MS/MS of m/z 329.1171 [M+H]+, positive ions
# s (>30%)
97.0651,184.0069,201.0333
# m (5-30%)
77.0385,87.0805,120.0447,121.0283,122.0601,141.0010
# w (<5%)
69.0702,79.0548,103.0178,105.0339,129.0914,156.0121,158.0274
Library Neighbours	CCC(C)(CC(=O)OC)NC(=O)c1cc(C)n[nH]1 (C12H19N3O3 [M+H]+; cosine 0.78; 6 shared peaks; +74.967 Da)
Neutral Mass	328.1093
Candidate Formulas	C14H20N2O5S (+1.6 ppm), C9H18ClF5N4O (+2.7 ppm), C12H22FO7P (+3.4 ppm), C12H23ClFN2O3P (-6.3 ppm), C13H21N4O2PS (-7.5 ppm); 67 CHNOPSFCl formulas within 10 ppm
Formula	C14H20N2O5S
Diagnostic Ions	77.0385 = phenyl
Smiles	CCC(C)(CC(=O)OC)NC(=O)c1ccc(S(N)(=O)=O)cc1
Instrument	Bruker timsTOF Pro 2
Collision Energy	40 eV
Ccs	179.8
